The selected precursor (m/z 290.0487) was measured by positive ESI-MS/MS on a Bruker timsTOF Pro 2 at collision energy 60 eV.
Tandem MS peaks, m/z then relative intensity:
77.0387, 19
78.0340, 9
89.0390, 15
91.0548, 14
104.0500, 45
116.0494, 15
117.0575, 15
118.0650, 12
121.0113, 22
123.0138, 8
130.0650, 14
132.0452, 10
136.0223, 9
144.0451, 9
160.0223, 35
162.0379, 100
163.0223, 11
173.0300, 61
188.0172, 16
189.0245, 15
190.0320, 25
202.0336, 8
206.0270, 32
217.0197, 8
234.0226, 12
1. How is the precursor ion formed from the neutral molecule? [M+H]+
2. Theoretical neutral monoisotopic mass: 289.0409
3. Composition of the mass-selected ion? C14H12NO4S+
4. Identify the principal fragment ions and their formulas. 234.0226 C11H8NO3S+, 190.0320 C10H8NOS+, 189.0245 C10H7NOS+, 188.0172 C10H6NOS+, 173.0300 C10H7NS+, 91.0548 C7H7+, 89.0390 C7H5+, 77.0387 C6H5+
5. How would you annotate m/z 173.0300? C10H7NS+
6. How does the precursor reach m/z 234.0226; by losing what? C3H4O
7. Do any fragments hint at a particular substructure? 91.0548 = benzyl/tropylium; 77.0387 = phenyl
8. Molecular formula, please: C14H11NO4S
9. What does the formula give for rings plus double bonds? 10
10. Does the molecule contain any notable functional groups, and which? carboxylic acid, benzene ring, thiazole
11. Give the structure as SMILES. O=C(O)c1cnc(C=Cc2ccc3c(c2)OCCO3)s1
12. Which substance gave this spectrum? 2-[2-(2,3-dihydro-1,4-benzodioxin-6-yl)ethenyl]-1,3-thiazole-5-carboxylic acid
